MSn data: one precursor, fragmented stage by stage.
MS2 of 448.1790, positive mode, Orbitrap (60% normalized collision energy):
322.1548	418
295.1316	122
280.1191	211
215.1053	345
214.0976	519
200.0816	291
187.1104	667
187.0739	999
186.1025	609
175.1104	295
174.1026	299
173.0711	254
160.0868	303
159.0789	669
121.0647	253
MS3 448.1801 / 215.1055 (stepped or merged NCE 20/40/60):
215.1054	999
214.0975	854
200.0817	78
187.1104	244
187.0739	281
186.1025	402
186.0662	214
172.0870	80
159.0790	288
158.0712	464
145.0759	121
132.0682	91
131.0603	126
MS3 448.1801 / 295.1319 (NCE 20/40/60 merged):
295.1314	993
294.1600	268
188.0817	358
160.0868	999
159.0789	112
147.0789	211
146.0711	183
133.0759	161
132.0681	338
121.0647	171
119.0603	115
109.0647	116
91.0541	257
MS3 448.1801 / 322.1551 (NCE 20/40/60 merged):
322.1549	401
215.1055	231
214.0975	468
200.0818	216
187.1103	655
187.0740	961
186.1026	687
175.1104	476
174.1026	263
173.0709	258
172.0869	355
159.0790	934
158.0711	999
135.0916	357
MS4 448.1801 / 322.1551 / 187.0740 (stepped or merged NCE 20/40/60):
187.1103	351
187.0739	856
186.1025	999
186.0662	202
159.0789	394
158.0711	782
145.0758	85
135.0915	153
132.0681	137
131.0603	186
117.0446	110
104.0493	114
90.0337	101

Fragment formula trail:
C24H26N5O2S+, minus C12H13N2OS gives C12H13N3O+
C24H26N5O2S+, minus C7H9N2S gives C17H17N3O2+
C24H26N5O2S+, minus C5H6N2S gives C19H20N3O2+, minus C9H11O gives C10H9N3O+
adduct	[M+H]+
formula	C24H25N5O2S
smiles	CCn1c(CSc2nccc(C)n2)nc2cc(NC(=O)COc3cccc(C)c3)ccc21
